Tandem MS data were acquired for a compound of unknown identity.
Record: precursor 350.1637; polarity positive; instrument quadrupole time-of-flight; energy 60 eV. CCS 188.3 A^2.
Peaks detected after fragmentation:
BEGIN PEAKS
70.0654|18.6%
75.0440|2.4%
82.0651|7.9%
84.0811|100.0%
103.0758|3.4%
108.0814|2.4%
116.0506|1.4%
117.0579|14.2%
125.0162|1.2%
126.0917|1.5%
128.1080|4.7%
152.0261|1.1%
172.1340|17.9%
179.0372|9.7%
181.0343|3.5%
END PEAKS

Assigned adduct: [M+H]+. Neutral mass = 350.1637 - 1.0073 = 349.1564 Da.
Taking C18H24ClN3O2 from the 54 candidates at 10 ppm (+2.1 ppm error, RDBE 8).
Explaining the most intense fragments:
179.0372 C9H8ClN2+, loss of C9H17NO2
172.1340 C9H18NO2+, loss of C9H7ClN2
128.1080 C7H14NO+, loss of C11H11ClN2O
103.0758 C5H11O2+, loss of C13H14ClN3
84.0811 C5H10N+, loss of C13H15ClN2O2
82.0651 C5H8N+, loss of C13H17ClN2O2
70.0654 C4H8N+, loss of C14H17ClN2O2; pyrrolinium (proline/pyrrolidine immonium)
Interpreted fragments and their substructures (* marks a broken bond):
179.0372 *c1nc(-c2ccc(Cl)cc2)c[nH]1
172.1340 *C1CCCN1CC(O)COCC
128.1080 *CC(O)CN1CCCC1*
103.0758 *CC(O)COCC
It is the C18H24ClN3O2 compound drawn as CCOCC(O)CN1CCCC1c1nc(-c2ccc(Cl)cc2)c[nH]1.
